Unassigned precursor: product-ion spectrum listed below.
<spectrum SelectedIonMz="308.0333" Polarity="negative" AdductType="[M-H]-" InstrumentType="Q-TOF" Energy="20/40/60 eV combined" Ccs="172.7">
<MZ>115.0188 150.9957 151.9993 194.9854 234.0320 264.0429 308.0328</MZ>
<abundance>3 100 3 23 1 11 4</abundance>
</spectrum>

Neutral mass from [M-H]-: 308.0333 + 1.0073 = 309.0406 Da.
Of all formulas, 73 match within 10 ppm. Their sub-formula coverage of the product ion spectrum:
C14H12ClNO5 +0.6 ppm, 100%
C9H9F2N3O7 -0.9 ppm, 100%
C13H12NO6P +1.1 ppm, 100%
C12H11N3O5S -4.4 ppm, 100%
Coverage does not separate C14H12ClNO5 from C9H9F2N3O7; the formula is C14H12ClNO5 (+0.6 ppm, RDBE 9).
My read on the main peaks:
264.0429 C13H11ClNO3-, loss of carbon dioxide (CO2)
150.9957 C8H4ClO-, loss of C6H7NO4
115.0188 C8H3O-, loss of C6H8ClNO4
The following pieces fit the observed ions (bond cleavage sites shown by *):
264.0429 *C1COCCN1C(=O)c1cc2cc(Cl)ccc2o1
150.9957 *c1cc2cc(Cl)ccc2o1
115.0188 *c1ccc2oc(*)cc2c1
Spectrum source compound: O=C(O)C1COCCN1C(=O)c1cc2cc(Cl)ccc2o1, C14H12ClNO5.
